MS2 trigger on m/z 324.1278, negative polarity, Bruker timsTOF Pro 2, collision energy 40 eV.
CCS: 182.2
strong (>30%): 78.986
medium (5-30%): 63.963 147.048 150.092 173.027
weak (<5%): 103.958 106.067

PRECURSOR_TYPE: [M-H]-. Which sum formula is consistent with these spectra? C16H23NO4S. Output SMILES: CCOCc1cccc(NC(=O)CS(=O)(=O)C2CCCC2)c1.
